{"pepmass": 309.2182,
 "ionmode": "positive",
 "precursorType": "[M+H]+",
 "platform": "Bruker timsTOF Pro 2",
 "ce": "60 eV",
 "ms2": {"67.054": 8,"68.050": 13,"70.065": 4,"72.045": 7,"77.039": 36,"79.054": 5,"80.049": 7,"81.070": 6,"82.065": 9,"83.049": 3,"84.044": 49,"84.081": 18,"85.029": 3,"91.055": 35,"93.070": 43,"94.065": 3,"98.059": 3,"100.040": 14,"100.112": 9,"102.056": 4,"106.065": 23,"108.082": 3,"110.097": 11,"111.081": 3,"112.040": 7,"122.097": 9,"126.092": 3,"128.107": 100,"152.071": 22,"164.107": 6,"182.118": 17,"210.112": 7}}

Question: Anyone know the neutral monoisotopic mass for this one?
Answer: 308.2100
Question: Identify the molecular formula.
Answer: C17H28N2O3
Question: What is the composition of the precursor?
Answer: C17H29N2O3+
Question: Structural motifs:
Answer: amide, lactam, alcohol, piperidine, pyrrolidine
Question: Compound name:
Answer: 4-{3-hydroxy-8-azabicyclo[3.2.1]octane-8-carbonyl}-1-(pentan-3-yl)pyrrolidin-2-one
Question: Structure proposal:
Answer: CCC(CC)N1CC(C(=O)N2C3CCC2CC(O)C3)CC1=O
